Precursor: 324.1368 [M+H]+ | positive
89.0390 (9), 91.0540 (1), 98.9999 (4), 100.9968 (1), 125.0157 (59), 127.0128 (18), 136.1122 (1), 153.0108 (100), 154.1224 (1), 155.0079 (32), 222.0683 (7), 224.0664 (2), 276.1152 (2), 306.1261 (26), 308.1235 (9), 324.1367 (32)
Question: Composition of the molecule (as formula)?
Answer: C17H22ClNO3
Question: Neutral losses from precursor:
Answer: H2O (water) to 306.1261
Question: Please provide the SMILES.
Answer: Cc1c(Cl)cccc1C(=O)N1CCCC1C1COCCC1O
Question: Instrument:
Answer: Bruker timsTOF Pro 2
Question: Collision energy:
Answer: stepped 20/40/60 eV
Question: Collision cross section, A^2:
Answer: 173.0
